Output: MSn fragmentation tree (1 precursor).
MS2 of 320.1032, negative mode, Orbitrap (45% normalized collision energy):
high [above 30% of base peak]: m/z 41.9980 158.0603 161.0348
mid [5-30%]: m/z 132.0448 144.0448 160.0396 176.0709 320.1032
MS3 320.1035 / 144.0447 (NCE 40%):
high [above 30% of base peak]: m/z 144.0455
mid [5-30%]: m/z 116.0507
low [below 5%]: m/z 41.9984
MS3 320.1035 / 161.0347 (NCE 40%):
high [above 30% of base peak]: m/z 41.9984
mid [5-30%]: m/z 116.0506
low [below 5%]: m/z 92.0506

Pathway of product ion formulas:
C18H14N3O3-, minus C9H8N2O2 gives C9H6NO-
C18H14N3O3-, minus C10H9NO gives C8H5N2O2-
Question: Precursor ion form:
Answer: [M-H]-
Question: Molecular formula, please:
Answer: C18H15N3O3
Question: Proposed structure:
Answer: Cn1c(=O)cc(C(=O)Nc2ccc(C(N)=O)cc2)c2ccccc21
